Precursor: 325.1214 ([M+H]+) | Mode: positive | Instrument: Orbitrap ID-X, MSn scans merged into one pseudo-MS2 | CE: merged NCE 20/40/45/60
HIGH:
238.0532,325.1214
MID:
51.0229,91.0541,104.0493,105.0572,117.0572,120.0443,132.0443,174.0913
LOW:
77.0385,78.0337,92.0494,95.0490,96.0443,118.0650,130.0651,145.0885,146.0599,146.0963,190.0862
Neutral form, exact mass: 324.1144. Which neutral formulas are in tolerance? C15H20N2O4S (-0.8 ppm), C9H19F3N2O7 (-1.0 ppm), C16H21FN2S2 (+3.4 ppm); 29 CHNOPSFCl formulas within 5 ppm. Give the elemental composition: C15H20N2O4S. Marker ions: 77.0385 = phenyl. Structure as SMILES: c1cc(C(=O)N2CCOCC2)ccc1N1CCCCS1(=O)=O.
